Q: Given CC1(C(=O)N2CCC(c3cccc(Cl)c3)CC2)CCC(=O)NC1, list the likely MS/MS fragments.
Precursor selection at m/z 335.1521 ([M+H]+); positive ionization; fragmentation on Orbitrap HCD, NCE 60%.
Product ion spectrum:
       peak_mz    Abundance %
-----------------------------
       41.0385              4
       55.0176            100
       55.0540              7
       56.0493              9
       58.0649              6
       67.0540              6
       69.0332              8
       69.0696             41
       70.0284              3
       70.0648              7
       84.0805             36
       85.0645              3
       95.0490              3
      112.0755             60
      115.0539              4
      125.0151              7
      144.0934              4
      168.1385              5
      194.0924              3
      196.0889             51
